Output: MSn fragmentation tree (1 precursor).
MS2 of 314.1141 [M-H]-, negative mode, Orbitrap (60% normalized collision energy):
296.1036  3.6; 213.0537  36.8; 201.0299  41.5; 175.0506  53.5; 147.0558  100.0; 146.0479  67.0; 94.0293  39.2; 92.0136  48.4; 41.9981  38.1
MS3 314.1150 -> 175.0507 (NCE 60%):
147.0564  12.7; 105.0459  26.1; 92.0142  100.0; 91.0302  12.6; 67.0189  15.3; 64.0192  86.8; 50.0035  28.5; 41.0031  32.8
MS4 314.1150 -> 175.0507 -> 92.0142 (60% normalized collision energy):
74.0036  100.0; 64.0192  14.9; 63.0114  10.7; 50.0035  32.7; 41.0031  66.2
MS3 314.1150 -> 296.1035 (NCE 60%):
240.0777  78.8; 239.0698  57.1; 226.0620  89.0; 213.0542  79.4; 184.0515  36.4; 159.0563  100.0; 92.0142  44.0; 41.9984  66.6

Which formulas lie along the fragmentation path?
C16H16N3O4- -(C7H9NO2)-> C9H7N2O2- -(C4H5NO)-> C5H2NO-
C16H16N3O4- -(H2O)-> C16H14N3O3-
Which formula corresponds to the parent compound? C16H17N3O4
Identify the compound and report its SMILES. Cc1nc(-c2ccco2)[nH]c(=O)c1C(=O)N1CCC2CC2(O)C1
